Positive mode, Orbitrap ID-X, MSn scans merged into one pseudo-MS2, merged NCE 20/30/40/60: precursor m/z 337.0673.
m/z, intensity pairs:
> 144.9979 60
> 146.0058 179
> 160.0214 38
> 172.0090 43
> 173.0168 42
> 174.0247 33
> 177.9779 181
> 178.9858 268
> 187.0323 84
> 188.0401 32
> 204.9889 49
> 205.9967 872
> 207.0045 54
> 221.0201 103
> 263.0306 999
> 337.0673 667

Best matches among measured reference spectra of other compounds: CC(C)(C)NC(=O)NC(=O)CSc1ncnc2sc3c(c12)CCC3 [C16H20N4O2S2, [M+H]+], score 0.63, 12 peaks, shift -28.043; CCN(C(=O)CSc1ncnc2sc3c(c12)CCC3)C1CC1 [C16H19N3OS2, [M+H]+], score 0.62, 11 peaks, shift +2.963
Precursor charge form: [M+H]+
State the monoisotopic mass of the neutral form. 336.0602
So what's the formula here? C15H16N2O3S2
Output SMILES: CCOC(=O)C1CCc2sc3ncnc(SCC(C)=O)c3c21
